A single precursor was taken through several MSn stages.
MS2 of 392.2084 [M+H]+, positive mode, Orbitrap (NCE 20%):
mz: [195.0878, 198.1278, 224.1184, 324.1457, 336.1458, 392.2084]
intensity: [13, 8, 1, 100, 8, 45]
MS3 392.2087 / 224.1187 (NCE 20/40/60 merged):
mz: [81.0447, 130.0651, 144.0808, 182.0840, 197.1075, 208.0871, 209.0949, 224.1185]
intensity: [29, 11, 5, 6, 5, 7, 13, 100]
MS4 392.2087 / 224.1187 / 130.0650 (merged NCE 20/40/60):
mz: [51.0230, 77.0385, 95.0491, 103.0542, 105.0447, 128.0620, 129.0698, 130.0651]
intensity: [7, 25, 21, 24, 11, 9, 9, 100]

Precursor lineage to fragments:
C22H26N5O2+, minus C8H12N2O2 gives C14H14N3+, minus C5H6N2 gives C9H8N+
1. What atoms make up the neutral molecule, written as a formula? C22H25N5O2
2. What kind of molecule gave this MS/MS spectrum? Organoheterocyclic compounds > Indoles and derivatives > Pyrroloindoles
3. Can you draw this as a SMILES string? C=CC(C)(C)C12CC3C(=O)NC(Cc4cnc[nH]4)C(=O)N3C1Nc1ccccc12
4. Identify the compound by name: 3,12-Dihydroroquefortine
